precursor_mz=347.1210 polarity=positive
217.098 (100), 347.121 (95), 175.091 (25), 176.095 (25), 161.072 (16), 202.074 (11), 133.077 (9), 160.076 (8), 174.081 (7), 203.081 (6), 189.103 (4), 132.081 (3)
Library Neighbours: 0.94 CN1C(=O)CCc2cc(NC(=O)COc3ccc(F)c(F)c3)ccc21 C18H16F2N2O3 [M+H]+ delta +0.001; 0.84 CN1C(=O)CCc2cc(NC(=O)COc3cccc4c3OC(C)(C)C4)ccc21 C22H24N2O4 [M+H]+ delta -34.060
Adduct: [M+H]+
Formula: C18H16F2N2O3
Precursor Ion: C18H17F2N2O3+
Fragments: 203.081 C11H11N2O2+; 202.074 C11H10N2O2+; 189.103 C11H13N2O+; 176.095 C10H12N2O+; 160.076 C10H10NO+
Rdbe: 11
Groups: amide; lactam; benzene ring; aryl fluoride
Smiles: N(C(=O)COc1ccc(F)cc1F)c1ccc2c(c1)CCC(=O)N2C
Instrument: Bruker timsTOF Pro 2
Collision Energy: stepped 20/40/60 eV
Ccs: 188.4
